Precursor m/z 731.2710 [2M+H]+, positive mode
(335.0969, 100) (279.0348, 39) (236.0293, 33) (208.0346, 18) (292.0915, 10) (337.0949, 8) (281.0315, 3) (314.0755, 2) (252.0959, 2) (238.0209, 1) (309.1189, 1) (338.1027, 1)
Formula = C16H20FN5O2S
Groups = amide; imide; urea; thioether; benzene ring; aryl fluoride
Smiles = CNC(=O)NC(=O)CSc1nnc(-c2ccccc2F)n1CC(C)C
Instrument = Bruker timsTOF Pro 2
Collision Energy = 60 eV
Ccs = 254.7
